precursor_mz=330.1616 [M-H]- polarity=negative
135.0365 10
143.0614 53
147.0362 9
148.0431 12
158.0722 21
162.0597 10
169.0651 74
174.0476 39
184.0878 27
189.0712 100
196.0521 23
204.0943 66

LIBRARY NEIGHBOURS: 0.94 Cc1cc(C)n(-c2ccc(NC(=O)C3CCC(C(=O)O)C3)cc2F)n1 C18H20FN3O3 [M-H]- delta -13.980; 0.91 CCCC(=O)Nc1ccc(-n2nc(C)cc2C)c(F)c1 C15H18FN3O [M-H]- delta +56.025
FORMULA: C18H22FN3O2
GROUPS: amide; benzene ring; pyrazole; aryl fluoride
SMILES: Cc1cc(C)n(-c2ccc(NC(=O)COC3CCCC3)cc2F)n1
INSTRUMENT: Bruker timsTOF Pro 2
COLLISION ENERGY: 60 eV
CCS: 191.0
